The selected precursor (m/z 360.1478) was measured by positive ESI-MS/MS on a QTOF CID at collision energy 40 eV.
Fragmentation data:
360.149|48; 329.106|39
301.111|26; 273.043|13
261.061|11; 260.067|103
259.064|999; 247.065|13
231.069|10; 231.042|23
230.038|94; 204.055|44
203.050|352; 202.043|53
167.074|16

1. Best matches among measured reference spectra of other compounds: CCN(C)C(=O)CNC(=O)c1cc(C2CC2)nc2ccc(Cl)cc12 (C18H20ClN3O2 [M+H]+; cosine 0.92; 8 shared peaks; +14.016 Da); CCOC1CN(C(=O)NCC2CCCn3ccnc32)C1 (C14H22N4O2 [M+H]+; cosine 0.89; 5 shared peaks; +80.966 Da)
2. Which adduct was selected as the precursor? [M+H]+
3. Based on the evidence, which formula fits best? C19H22ClN3O2
4. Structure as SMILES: CNC(=O)C(C)(C)CNC(=O)c1cc(C2CC2)nc2ccc(Cl)cc12
